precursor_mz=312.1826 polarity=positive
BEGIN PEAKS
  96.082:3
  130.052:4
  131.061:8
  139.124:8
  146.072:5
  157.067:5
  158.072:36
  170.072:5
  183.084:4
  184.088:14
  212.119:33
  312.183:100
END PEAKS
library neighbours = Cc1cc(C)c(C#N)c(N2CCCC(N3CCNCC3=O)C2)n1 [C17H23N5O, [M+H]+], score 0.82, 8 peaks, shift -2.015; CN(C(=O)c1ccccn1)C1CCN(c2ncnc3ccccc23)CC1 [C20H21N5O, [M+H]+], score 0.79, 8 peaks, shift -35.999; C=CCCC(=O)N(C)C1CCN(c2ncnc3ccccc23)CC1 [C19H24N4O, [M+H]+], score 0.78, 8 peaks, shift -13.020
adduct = [M+H]+
formula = C17H21N5O
smiles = O=C1CNCCN1C1CCCN(c2ccnc3ccncc23)C1
instrument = Bruker timsTOF Pro 2
collision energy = stepped 20/40/60 eV
ccs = 174.3
